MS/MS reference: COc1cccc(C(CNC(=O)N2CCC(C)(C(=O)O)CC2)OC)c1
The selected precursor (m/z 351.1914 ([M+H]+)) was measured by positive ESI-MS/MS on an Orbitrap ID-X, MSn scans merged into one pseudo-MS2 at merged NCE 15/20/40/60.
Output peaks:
tall [over 30%]: m/z 98.0962 [C6H12N+]; 142.0861 [C7H12NO2+]; 170.0811 [C8H12NO3+]; 319.1649 [C17H23N2O4+]
medium [5 to 30%]: m/z 55.0541 [C4H7+]; 56.0494 [C3H6N+]; 71.0490 [C4H7O+]; 74.0234; 81.0697 [C6H9+]; 82.0649 [C5H8N+]; 150.0912 [C9H12NO+]; 351.1904 [C18H27N2O5+]
